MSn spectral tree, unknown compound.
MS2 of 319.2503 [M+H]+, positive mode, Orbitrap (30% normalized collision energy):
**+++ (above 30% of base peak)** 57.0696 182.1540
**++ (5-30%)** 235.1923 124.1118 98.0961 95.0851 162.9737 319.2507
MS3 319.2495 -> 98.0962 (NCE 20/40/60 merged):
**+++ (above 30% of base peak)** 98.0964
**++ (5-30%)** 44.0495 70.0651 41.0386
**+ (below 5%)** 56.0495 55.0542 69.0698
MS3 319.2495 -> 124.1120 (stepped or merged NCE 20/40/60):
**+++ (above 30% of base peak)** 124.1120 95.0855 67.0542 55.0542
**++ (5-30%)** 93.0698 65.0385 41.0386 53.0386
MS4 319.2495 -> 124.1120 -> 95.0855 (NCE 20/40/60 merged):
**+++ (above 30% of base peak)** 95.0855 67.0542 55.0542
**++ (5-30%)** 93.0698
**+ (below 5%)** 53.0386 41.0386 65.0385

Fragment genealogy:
C18H31N4O+ -(C12H19N3O)-> C6H12N+
C18H31N4O+ -(C10H17N3O)-> C8H14N+ -(CH3N)-> C7H11+
- So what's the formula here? C18H30N4O
- Report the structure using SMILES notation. CC(C)(C)C(=O)N1CCCC(Cn2cc(C3CCCC3)nn2)C1
